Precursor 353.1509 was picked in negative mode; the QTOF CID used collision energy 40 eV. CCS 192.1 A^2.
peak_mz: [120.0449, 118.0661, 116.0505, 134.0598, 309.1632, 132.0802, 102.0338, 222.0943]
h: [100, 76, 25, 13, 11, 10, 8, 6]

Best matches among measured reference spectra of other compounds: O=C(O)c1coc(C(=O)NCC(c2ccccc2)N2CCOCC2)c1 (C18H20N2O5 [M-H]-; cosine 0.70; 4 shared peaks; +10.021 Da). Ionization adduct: [M-H]-. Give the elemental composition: C20H22N2O4. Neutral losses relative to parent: CO2 (carbon dioxide) to 309.1632. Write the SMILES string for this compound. O=C(O)c1cccc(C(=O)NCC(c2ccccc2)N2CCOCC2)c1.
